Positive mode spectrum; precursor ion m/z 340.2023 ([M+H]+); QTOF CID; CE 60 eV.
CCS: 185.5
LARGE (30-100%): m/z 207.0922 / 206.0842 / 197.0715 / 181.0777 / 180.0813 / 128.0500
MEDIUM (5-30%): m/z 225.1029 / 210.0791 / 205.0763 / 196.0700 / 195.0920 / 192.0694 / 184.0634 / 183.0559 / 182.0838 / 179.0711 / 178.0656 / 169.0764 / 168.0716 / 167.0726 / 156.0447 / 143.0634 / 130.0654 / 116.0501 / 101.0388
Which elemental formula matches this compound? C20H25N3O2. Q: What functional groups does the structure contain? amide, methoxy, aniline nitrogen, benzene ring, pyridine, piperidine, pyrrolidine. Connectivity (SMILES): COC1CCN(C(=O)c2cc3ccccc3nc2N2CCCC2)CC1.
